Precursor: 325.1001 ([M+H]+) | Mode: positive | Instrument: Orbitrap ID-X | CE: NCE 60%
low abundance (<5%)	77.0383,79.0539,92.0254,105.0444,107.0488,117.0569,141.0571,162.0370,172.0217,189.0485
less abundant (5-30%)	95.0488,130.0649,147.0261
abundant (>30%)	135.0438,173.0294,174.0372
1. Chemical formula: C18H16N2O2S
2. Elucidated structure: COc1ccccc1C(=O)NCc1cccnc1-c1cccs1
